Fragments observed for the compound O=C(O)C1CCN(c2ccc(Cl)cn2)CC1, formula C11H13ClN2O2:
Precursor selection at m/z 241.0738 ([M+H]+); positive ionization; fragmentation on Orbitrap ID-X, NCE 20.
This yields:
peak_mz Height Annotation
141.0214 0.09 C6H6ClN2+
195.0684 0.17 C10H12ClN2+
223.0635 0.51 C11H12ClN2O+
241.0739 1.00 C11H14ClN2O2+
